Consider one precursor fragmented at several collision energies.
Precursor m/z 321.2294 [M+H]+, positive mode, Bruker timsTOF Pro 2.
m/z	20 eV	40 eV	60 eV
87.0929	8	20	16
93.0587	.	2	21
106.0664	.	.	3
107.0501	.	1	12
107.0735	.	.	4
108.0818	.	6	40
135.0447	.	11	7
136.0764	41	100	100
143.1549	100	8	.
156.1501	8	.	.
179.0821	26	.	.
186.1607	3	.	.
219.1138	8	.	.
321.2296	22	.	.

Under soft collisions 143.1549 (C8H19N2+) leads; under hard collisions 136.0764 (C8H10NO+) leads.
FRAGMENTS: 179.0821 C9H11N2O2+, 143.1549 C8H19N2+, 136.0764 C8H10NO+, 108.0818 C7H10N+, 107.0501 C7H7O+, 93.0587 C6H7N+, 87.0929 C4H11N2+
FORMULA: C17H28N4O2
SMILES: Cc1cc(C)c(CNC(=O)N2CCN(C(C)(C)C)CC2)c(=O)[nH]1
